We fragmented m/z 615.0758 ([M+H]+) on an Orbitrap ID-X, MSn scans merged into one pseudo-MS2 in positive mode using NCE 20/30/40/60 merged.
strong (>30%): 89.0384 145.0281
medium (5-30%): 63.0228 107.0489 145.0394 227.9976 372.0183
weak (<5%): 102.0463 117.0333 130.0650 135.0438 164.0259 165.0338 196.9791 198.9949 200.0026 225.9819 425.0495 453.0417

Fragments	372.0183 C19H12Cl2NO3+, 145.0281 C9H5O2+, 89.0384 C7H5+
Formula	C29H24Cl2N2O7S
Rdbe	18
Class	Carboxylic acids and derivatives / Amino acids, peptides, and analogues
Groups	carboxylic acid; amide; sulfone; benzene ring; furan; aryl chloride
Smiles	S(C)(=O)(=O)c1cccc(CC(NC(=O)c2c(Cl)cc3c(c2Cl)CCN(C(=O)c2ccc4ccoc4c2)C3)C(=O)O)c1
Name	Lifitegrast
